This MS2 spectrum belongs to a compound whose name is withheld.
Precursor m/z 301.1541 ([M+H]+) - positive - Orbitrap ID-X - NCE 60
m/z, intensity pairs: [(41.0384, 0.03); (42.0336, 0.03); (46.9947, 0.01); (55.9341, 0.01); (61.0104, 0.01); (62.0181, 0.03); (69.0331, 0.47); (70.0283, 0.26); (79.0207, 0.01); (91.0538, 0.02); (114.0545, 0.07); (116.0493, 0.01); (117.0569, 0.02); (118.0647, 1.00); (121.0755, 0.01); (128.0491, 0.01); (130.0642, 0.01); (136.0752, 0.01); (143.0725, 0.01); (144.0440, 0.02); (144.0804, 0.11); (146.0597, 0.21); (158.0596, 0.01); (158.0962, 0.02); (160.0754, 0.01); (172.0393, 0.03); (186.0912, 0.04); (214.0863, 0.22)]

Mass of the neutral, [M+H]+ basis: 301.1541 - 1.0073 = 300.1468 Da
Mass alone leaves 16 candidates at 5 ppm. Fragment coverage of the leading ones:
C11H21N6O2P +1.5 ppm, 95%
C17H20N2O3 -1.9 ppm, 98%
C10H17FN8O2 +3.2 ppm, 95%
C10H20N8OS -4.2 ppm, 93%
Fragment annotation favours C17H20N2O3, with a -1.9 ppm error and RDBE of 9.
Subformula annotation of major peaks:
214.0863 C13H12NO2+, loss of morpholine (C4H9NO)
146.0597 C9H8NO+, loss of C8H13NO2
144.0804 C10H10N+, loss of C7H11NO3
118.0647 C8H8N+, loss of C9H13NO3
114.0545 C5H8NO2+, loss of C12H13NO
70.0283 C3H4NO+, loss of C14H17NO2
69.0331 C4H5O+, loss of C13H16N2O2
The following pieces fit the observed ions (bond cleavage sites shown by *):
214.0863 *C(=O)c1cccc2c1CCN2C(=O)C1CC1
118.0647 *c1cccc2c1CCN2*
114.0545 *C(=O)N1CCOCC1
69.0331 *C(=O)C1CC1
Candidate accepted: O=C(c1cccc2c1CCN2C(=O)C1CC1)N1CCOCC1, C17H20N2O3.
